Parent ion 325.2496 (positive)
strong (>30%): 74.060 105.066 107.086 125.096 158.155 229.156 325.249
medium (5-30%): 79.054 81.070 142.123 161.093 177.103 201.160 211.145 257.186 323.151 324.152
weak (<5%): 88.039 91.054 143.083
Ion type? [M+H]+. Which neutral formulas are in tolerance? C18H32N2O3 (+3.2 ppm), C18H32F4 (-5.2 ppm), C11H29FN8O2 (+7.9 ppm), C18H35ClF2 (+8.6 ppm); 12 CHNOPSFCl formulas within 10 ppm. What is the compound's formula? C18H32N2O3. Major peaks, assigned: 125.096 C8H13O+, 107.086 C8H11+, 105.066 C3H9N2O2+. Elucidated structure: O=C(NCCOC1CCCCCC1)NC1CCOC(C2CC2)C1. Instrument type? Bruker timsTOF Pro 2. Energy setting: 20 eV. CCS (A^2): 189.3.
